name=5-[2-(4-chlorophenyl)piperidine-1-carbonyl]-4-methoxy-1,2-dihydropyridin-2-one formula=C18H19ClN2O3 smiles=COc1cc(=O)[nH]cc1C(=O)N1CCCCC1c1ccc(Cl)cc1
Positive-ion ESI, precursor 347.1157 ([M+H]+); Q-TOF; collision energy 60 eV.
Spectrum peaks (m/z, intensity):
108.045/0.25(C6H6NO+) 115.055/0.41(C9H7+) 116.062/0.38(C9H8+) 125.017/1.00(C7H6Cl+) 129.070/0.27(C10H9+) 151.032/0.23(C9H8Cl+) 152.035/0.40(C7H6NO3+) 194.074/0.19(C11H13ClN+)
